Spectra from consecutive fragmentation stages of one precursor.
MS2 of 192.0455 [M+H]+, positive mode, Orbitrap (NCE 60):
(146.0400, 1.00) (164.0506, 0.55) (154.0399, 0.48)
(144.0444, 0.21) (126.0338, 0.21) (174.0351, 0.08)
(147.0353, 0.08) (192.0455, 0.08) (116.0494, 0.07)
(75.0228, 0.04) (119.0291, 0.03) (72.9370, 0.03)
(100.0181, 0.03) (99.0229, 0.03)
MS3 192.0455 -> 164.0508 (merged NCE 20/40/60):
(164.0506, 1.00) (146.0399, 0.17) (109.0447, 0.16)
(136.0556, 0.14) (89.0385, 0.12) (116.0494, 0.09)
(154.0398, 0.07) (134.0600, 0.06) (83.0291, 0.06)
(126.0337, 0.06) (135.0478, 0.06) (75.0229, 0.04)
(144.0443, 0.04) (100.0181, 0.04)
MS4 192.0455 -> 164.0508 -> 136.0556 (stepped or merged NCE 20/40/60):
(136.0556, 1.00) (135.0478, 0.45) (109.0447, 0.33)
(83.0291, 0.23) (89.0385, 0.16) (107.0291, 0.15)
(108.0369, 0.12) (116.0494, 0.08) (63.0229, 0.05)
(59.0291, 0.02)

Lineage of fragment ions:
C10H7FNO2+ -(CO)-> C9H7FNO+ -(CO)-> C8H7FN+
So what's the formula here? C10H6FNO2
Tentative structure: O=C(O)c1cc(F)cc2cccnc12
